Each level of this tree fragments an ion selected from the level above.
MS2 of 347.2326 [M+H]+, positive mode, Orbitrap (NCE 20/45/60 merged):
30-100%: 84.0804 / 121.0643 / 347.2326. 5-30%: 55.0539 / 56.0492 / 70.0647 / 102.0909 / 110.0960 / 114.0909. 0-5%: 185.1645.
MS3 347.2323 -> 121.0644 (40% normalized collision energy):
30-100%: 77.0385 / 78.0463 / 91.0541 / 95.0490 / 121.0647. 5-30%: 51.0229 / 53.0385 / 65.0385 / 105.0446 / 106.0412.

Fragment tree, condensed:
C20H31N2O3+ -(C12H22N2O2)-> C8H9O+
formula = C20H30N2O3
name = 3-(4-methoxyphenyl)-1-[4-(3-methoxypyrrolidin-1-yl)piperidin-1-yl]propan-1-one
smiles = c1(OC)ccc(CCC(=O)N2CCC(N3CCC(OC)C3)CC2)cc1
